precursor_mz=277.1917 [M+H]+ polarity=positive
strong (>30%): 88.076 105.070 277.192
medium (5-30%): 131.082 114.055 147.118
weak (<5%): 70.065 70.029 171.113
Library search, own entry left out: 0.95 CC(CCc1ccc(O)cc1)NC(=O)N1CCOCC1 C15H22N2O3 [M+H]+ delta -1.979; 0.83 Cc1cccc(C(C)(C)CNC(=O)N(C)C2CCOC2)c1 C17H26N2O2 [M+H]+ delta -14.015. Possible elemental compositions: C9H24N8S (-0.1 ppm), C16H24N2O2 (+2.3 ppm), C11H25ClN6 (+5.4 ppm), C13H28N2O2S (-9.9 ppm); 8 CHNOPSFCl formulas within 10 ppm. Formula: C16H24N2O2. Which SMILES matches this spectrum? CCC(Cc1ccc(C)cc1)NC(=O)N1CCOCC1. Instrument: Bruker timsTOF Pro 2. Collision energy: 20 eV. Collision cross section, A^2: 165.0.
